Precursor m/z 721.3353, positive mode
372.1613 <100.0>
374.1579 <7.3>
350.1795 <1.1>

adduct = [2M+Na]+
neutral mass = 349.1712
formula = C19H27NO3S
fragments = 372.1613 C19H27NNaO3S+
instrument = Bruker timsTOF Pro 2
collision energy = 40 eV
ccs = 280.0
